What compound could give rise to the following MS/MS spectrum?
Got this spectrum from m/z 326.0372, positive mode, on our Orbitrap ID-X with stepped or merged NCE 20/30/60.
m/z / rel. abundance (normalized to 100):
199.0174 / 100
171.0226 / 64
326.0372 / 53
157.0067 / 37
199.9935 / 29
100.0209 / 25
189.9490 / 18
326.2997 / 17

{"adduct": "[M+H]+", "formula": "C13H12ClN3O3S", "smiles": "O=C(CSCc1cc(=O)[nH]c(=O)[nH]1)Nc1ccc(Cl)cc1"}
